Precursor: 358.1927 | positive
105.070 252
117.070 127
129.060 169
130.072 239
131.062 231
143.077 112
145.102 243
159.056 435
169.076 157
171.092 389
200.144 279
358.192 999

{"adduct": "[M+H]+", "formula": "C23H23N3O", "fragments": "200.144 C14H18N+, 159.056 C9H7N2O+, 105.070 C8H9+", "smiles": "C1CC1N(C(=O)c1cnc2cccnc2c1)C1CC(c2ccccc2C)C1", "instrument": "Bruker timsTOF Pro 2", "collision_energy": "stepped 20/40/60 eV", "ccs": "196.4"}
